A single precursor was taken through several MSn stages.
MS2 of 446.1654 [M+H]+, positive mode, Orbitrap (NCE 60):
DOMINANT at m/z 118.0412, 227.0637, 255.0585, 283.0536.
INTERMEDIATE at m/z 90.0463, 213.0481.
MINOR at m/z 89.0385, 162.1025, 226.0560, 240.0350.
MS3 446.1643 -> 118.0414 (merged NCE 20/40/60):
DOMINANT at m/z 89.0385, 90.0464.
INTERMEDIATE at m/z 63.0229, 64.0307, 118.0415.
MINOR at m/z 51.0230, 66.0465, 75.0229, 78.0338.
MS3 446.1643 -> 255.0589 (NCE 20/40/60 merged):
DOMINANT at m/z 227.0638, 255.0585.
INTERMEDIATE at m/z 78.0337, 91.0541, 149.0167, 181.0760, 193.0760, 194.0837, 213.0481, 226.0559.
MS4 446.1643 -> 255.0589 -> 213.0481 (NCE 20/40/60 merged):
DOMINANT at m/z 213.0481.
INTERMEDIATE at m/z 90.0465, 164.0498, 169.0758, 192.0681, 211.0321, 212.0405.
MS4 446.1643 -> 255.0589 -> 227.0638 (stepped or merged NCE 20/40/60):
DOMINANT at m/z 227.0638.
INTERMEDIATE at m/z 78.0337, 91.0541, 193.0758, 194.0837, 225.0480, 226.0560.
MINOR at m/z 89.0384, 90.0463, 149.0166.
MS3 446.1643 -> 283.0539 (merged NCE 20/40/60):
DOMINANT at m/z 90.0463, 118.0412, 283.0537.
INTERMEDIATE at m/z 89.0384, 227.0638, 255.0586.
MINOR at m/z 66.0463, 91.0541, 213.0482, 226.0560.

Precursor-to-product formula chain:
C24H24N5O2S+ -(C16H18N5OS)-> C8H6O+
C24H24N5O2S+ -(C10H13N3O)-> C14H11N2OS+ -(C2H2O)-> C12H9N2S+
C24H24N5O2S+ -(C10H13N3O)-> C14H11N2OS+ -(CO)-> C13H11N2S+
C24H24N5O2S+ -(C9H13N3)-> C15H11N2O2S+
What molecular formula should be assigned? C24H23N5O2S. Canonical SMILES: O=C(c1ccc(CN2C(=O)CSc3ncccc32)cc1)N1CCN(c2ccccn2)CC1. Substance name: 1-({4-[4-(PYRIDIN-2-YL)PIPERAZINE-1-CARBONYL]PHENYL}METHYL)-1H,2H,3H-PYRIDO[2,3-B][1,4]THIAZIN-2-ONE.
